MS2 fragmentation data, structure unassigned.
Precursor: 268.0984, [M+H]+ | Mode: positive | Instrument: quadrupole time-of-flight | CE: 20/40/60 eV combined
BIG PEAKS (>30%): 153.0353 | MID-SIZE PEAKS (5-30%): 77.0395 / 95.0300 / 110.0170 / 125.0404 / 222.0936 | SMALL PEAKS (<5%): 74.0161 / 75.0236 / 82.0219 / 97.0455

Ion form [M+H]+; neutral M computed as 268.0984 - 1.0073 = 267.0911.
Q: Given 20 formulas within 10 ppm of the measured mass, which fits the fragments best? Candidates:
C13H14FNO4 +1.6 ppm, 100%
C10H15F2NO5 -2.6 ppm, 100%
C7H15FN5O3P +5.5 ppm, 100%
Fragments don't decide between C13H14FNO4 and C10H15F2NO5 here. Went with C13H14FNO4 (+1.6 ppm, RDBE 7).
Candidate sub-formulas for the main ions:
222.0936 C12H13FNO2+, loss of formic acid (or H2O + CO) (CH2O2)
153.0353 C8H6FO2+, loss of C5H9NO2
125.0404 C7H6FO+, loss of C6H9NO3
110.0170 C6H3FO+, loss of C7H12NO3
95.0300 C6H4F+, loss of C7H11NO4
The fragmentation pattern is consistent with COc1cccc(C(=O)NC2(C(=O)O)CCC2)c1F, formula C13H14FNO4.
